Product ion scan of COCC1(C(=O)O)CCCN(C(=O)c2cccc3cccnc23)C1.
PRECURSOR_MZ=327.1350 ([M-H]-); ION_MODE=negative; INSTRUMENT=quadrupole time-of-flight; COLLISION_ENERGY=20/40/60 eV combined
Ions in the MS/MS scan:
Masse 128.0497 Int. 10
Masse 251.1173 Int. 100
Masse 252.0490 Int. 4
Masse 327.1331 Int. 72
